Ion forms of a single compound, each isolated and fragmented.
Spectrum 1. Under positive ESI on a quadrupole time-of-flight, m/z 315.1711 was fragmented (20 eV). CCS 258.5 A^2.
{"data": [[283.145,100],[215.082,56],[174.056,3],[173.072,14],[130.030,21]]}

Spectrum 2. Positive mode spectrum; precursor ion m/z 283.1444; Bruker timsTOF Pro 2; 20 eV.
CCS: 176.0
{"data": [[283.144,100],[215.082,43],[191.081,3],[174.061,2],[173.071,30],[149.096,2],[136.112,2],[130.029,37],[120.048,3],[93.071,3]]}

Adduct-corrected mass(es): 314.1638 from 315.1711 as [M+H]+; 314.1633 from 283.1444 as [M+H-CH3OH]+.
Write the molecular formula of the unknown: C18H22N2O3. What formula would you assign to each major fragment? from the [M+H]+ precursor, 283.145 C17H19N2O2+, 215.082 C12H11N2O2+, 174.056 C10H8NO2+, 173.072 C10H9N2O+, 130.030 C8H4NO+. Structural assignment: COC1CCCC1C1COCCN1C(=O)c1ccc(C#N)cc1. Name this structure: 4-[3-(2-methoxycyclopentyl)morpholine-4-carbonyl]benzonitrile.
